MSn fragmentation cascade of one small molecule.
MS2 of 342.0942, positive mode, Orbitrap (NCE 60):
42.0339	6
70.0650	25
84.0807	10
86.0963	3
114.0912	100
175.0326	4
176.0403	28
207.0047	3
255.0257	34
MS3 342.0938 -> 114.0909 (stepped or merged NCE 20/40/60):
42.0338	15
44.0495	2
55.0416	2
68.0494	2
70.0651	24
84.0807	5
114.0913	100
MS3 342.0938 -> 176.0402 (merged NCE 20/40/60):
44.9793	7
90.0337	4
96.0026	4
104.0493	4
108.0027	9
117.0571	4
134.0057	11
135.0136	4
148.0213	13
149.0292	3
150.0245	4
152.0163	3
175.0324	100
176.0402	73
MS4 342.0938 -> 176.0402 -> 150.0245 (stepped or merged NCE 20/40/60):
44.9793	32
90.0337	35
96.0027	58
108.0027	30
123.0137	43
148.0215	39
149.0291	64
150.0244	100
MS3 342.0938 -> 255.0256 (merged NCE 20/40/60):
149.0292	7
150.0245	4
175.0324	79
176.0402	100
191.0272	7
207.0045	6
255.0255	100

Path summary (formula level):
C14H20N3O3S2+ -(C8H8N2O2S2)-> C6H12NO+
C14H20N3O3S2+ -(C5H12NO3S)-> C9H8N2S+ -(C2H2)-> C7H6N2S+
C14H20N3O3S2+ -(C4H9NO)-> C10H11N2O2S2+
Question: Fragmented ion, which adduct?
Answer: [M+H]+
Question: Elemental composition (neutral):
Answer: C14H19N3O3S2
Question: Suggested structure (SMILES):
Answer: CS(=O)(=O)c1cccc2sc(NCCN3CCOCC3)nc12
